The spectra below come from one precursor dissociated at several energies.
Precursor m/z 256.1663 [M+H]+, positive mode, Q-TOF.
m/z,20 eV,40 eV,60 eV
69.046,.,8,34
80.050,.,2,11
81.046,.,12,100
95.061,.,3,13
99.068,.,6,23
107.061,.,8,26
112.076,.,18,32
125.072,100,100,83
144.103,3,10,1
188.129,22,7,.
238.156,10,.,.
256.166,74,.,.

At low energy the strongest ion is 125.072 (C6H9N2O+), but at high energy 81.046 (C4H5N2+) outgrows it.
MS2 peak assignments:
188.129 C9H18NO3+; 144.103 C7H14NO2+; 125.072 C6H9N2O+; 112.076 C6H10NO+; 107.061 C6H7N2+; 99.068 C5H9NO+; 95.061 C5H7N2+; 81.046 C4H5N2+
Which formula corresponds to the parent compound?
C12H21N3O3
Elucidated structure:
COCC1CN(CC(O)Cn2cccn2)CCO1
